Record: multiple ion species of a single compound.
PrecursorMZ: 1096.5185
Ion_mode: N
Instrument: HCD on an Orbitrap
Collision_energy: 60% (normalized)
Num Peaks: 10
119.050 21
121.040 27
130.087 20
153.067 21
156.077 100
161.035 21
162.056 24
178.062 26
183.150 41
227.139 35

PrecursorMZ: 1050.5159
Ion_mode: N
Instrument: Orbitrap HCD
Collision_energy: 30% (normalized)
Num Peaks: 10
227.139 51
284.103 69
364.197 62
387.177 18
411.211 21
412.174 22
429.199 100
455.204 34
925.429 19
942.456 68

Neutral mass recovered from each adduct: 1051.5203 from 1096.5185 as [M+HCOO]-; 1051.5232 from 1050.5159 as [M-H]-.
Q: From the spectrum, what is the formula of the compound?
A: C52H69N13O11
Q: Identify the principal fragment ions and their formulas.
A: from the [M+HCOO]- precursor, 227.139 C11H19N2O3-, 183.150 C10H19N2O-, 130.087 C6H12NO2-, 121.040 C6H5N2O-, 119.050 C8H7O-
Q: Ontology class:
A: Amino acids, peptides, and analogues
Q: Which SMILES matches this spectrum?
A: CCC(C)C(NC(=O)C1CCCN1C(=O)C(Cc1cnc[nH]1)NC(=O)C(CCCCNC(=O)C(CCCN=C(N)N)NC(=O)OCc1ccccc1)NC(=O)C(Cc1ccc(O)cc1)NC(=O)c1cccnc1)C(=O)O
